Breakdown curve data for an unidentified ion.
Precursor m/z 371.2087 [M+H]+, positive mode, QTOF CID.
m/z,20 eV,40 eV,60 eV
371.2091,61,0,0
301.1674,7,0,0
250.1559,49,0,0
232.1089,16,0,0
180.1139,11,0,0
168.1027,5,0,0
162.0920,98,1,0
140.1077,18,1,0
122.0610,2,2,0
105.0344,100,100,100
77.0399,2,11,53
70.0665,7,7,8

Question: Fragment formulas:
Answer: 250.1559 C13H20N3O2+; 232.1089 C12H14N3O2+; 180.1139 C9H14N3O+; 162.0920 C10H12NO+; 140.1077 C8H14NO+; 105.0344 C7H5O+; 77.0399 C6H5+
Question: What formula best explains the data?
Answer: C20H26N4O3
Question: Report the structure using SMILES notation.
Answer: CC(C)C(=O)N1CCCC1c1nc(C(C)(C)NC(=O)c2ccccc2)no1
